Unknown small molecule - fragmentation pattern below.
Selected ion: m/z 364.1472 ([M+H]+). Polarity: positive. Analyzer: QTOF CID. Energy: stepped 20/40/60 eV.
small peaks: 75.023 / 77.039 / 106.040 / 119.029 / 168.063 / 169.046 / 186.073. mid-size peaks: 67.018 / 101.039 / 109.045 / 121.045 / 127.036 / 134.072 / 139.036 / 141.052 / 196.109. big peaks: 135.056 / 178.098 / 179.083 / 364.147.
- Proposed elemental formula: C18H19F2N3O3
- Structure, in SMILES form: CC1Cc2c(C(=O)NC3(c4c(F)cccc4F)COC3)n[nH]c2C(C)O1
- Compound: rac-(5R,7S)-N-[3-(2,6-difluorophenyl)oxetan-3-yl]-5,7-dimethyl-1H,4H,5H,7H-pyrano[3,4-c]pyrazole-3-carboxamide
